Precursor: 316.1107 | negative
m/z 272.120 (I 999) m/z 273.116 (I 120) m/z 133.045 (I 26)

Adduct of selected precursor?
[M-H]-
What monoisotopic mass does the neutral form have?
317.1176
Candidate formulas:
C16H16FN3O3 (+1.3 ppm), C10H22Cl2FN5O (-1.8 ppm), C13H20ClF4NO (+3.2 ppm), C8H20FN5O5S (+3.3 ppm), C12H25Cl2NO4 (+6.0 ppm); 50 CHNOPSFCl formulas within 10 ppm
Molecular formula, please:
C16H16FN3O3
Which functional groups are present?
carboxylic acid; amide; benzene ring; pyrazole; aryl fluoride
Best-matching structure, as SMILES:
Cn1nccc1C(NC(=O)C1CCc2cc(F)ccc21)C(=O)O
Instrument:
Bruker timsTOF Pro 2
Which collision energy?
stepped 20/40/60 eV
CCS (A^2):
262.5
